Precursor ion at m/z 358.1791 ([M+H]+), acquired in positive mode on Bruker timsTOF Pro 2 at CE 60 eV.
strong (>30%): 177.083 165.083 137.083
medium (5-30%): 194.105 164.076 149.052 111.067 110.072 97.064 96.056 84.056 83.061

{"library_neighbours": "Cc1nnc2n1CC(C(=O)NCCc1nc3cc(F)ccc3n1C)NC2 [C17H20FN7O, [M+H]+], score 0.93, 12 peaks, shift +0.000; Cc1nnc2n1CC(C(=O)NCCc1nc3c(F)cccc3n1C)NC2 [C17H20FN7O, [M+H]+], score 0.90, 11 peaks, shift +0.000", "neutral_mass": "357.1713", "formula": "C17H20FN7O", "fragments": "177.083 C10H10FN2+; 165.083 C9H10FN2+; 149.052 C8H6FN2+; 84.056 C3H6N3+; 83.061 C4H7N2+", "groups": "amide; secondary amine; benzene ring; imidazole; aryl fluoride", "smiles": "Cc1nnc2n1CC(C(=O)NCCc1nc3ccc(F)cc3n1C)NC2"}
